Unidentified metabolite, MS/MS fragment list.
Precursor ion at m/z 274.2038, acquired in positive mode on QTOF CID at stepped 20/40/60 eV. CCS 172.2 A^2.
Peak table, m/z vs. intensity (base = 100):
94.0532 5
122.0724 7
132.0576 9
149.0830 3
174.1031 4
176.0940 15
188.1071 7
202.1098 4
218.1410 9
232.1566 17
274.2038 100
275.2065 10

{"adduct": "[M+H]+", "formula": "C15H23N5", "smiles": "Cc1cc(Nc2cnn(CC(C)C)c2C(C)C)ncn1", "name": "6-methyl-N-[1-(2-methylpropyl)-5-(propan-2-yl)-1H-pyrazol-4-yl]pyrimidin-4-amine"}
